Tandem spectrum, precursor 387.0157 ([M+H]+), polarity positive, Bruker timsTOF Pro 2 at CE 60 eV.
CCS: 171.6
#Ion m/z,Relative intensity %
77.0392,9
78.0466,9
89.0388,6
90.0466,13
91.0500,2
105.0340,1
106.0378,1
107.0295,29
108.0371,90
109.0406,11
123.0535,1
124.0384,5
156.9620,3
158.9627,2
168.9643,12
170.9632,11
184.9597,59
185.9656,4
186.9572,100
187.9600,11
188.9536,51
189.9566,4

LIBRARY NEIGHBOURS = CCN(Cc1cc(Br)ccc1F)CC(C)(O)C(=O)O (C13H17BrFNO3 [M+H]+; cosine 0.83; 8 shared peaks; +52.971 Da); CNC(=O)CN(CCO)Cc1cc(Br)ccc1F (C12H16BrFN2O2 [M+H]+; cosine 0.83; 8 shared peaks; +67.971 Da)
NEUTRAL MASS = 386.0078
FORMULA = C15H13BrF2N2O3
PRECURSOR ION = C15H14BrF2N2O3+
SMILES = O=c1c2c(ncn1Cc1cccc(Br)c1OC(F)F)CCOC2
